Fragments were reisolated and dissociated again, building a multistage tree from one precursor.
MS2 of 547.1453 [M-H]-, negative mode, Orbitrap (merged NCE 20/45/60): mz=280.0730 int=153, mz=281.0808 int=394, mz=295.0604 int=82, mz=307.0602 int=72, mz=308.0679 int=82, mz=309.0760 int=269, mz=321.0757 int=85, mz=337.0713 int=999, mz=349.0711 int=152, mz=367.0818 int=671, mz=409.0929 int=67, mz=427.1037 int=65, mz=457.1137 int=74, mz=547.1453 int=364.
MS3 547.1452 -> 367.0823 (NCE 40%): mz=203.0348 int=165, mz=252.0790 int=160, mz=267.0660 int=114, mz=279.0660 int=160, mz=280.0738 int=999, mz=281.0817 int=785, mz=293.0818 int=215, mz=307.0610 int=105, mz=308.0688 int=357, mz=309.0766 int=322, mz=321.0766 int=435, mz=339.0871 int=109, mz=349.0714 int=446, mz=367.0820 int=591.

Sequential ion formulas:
C26H27O13- -(C6H12O6)-> C20H15O7-
Formula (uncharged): C26H28O13. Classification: Phenylpropanoids and polyketides > Flavonoids. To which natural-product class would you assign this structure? Shikimates and Phenylpropanoids / Flavonoids / Flavones. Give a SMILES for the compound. O=c1cc(-c2ccccc2)oc2c(C3OC(CO)C(O)C(O)C3O)c(O)c(C3OCC(O)C(O)C3O)c(O)c12. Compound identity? Chrysin 6-C-arabinoside 8-C-glucoside.
